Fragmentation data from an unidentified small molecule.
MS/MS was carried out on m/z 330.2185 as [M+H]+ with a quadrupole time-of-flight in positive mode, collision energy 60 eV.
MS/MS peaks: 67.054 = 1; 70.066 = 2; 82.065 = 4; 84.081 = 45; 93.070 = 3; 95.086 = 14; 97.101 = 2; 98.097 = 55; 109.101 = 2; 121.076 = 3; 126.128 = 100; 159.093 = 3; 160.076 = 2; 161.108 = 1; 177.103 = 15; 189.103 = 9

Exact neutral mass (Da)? 329.2103
How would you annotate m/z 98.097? C6H12N+
Which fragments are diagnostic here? 84.081 = tetrahydropyridinium (piperidine type)
MolecularFormula: C19H27N3O2
Note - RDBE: 8
SMILES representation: CCC1CCCCN1CC(=O)Nc1cccc(N2CCCC2=O)c1
Which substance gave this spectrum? 2-(2-ethylpiperidin-1-yl)-N-[3-(2-oxopyrrolidin-1-yl)phenyl]acetamide
